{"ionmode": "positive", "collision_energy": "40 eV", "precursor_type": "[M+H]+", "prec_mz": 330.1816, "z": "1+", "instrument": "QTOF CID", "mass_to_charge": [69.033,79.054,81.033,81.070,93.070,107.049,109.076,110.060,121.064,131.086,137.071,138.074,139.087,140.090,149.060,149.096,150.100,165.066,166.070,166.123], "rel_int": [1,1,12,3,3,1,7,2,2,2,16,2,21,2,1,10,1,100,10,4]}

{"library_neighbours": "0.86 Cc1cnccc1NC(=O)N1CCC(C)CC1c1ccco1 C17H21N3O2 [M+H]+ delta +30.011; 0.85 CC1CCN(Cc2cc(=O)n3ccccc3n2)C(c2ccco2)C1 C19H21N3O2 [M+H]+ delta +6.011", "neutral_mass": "329.1739", "candidate_formulas": "C10H25ClFN7O2 (+0.3 ppm), C18H23N3O3 (+1.2 ppm), C14H27F3NO2P (+3.6 ppm), C17H28ClNO3 (-4.4 ppm), C12H25F2N3O5 (-5.8 ppm); 36 CHNOPSFCl formulas within 10 ppm", "formula": "C18H23N3O3", "fragments": "165.066 C8H9N2O2+, 149.096 C10H13O+, 139.087 C7H11N2O+, 137.071 C7H9N2O+, 81.033 C5H5O+", "smiles": "O=C(Nc1c(C)ccn(C)c1=O)N1CCC(C)CC1c1ccco1"}
